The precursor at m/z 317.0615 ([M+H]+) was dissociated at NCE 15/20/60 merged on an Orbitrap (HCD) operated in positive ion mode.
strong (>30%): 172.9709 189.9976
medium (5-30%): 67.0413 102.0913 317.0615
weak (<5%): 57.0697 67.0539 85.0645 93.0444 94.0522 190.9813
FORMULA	C11H17BrN4O2
GROUPS	urea; pyrazole; aryl bromide
SMILES	Cn1cc(Br)c(CNC(=O)NC2CCCOC2)n1
